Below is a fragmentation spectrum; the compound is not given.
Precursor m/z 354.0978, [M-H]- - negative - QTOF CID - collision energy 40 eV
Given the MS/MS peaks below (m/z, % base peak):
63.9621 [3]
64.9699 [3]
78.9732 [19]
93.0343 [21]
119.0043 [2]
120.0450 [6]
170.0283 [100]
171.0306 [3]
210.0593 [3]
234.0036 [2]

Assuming [M-H]-, subtracting the adduct gives 354.0978 + 1.0073 = 355.1051 Da for the neutral.
Formula: C17H19F2NO3S, -0.8 ppm, RDBE 8 (one of 86 candidates at 10 ppm).
Sub-formulas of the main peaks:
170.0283 C7H8NO2S-, loss of C10H10F2O
93.0343 C6H5O-, loss of C11H13F2NO2S
78.9732 HNO2S-, loss of C17H17F2O
Product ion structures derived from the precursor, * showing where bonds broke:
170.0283 *NS(=O)(=O)Cc1ccccc1
93.0343 *Oc1ccccc1*
78.9732 *NS(*)(=O)=O
Assigned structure CCC(NS(=O)(=O)Cc1ccccc1)c1ccccc1OC(F)F; molecular formula C17H19F2NO3S.
